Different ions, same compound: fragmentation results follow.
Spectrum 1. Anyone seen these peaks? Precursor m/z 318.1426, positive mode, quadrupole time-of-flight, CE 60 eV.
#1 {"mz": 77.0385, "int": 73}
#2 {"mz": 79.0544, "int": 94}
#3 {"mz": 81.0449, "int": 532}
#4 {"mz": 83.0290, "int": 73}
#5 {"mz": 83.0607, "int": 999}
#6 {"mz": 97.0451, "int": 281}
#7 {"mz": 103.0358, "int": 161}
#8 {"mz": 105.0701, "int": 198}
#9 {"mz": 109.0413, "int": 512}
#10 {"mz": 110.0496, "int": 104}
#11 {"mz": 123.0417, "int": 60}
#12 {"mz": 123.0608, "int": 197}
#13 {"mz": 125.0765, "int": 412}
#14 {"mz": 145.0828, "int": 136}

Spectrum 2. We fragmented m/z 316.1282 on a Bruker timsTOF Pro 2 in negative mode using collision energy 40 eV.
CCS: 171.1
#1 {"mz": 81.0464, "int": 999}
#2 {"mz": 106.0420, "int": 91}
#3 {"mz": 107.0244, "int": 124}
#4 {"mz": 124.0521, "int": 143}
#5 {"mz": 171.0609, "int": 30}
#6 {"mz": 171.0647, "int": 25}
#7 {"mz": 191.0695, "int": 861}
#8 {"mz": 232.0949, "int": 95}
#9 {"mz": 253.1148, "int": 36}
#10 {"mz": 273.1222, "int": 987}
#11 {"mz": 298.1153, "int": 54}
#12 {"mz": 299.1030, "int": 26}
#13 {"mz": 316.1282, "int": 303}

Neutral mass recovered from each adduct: 317.1353 from 318.1426 as [M+H]+, 317.1355 from 316.1282 as [M-H]-.
Question: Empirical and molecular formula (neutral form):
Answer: C14H18F3N3O2
Question: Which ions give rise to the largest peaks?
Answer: from the [M+H]+ precursor, 125.0765 C8H10F+, 105.0701 C8H9+, 97.0451 C6H6F+, 83.0607 C4H7N2+, 81.0449 C4H5N2+
Question: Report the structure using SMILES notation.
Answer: NC(=O)c1cc(NC(=O)CC2CCC(C(F)(F)F)CC2)c[nH]1
